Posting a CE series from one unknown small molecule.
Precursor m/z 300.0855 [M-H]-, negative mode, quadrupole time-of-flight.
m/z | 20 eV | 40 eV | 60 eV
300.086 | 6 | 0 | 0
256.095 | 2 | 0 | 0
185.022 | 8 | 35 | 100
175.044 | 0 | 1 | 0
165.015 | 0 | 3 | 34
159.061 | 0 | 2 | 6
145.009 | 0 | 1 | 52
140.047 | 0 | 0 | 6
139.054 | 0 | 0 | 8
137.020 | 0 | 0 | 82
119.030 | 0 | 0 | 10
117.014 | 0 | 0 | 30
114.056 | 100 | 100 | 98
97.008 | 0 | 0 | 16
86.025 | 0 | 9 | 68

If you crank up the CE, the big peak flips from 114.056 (C5H8NO2-) to 185.022 (C9H4F3O-).
What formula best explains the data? C14H14F3NO3. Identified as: 2-{N-cyclopropyl-2-[2-(trifluoromethyl)phenyl]acetamido}acetic acid. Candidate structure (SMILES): C(=O)(Cc1ccccc1C(F)(F)F)N(CC(=O)O)C1CC1.
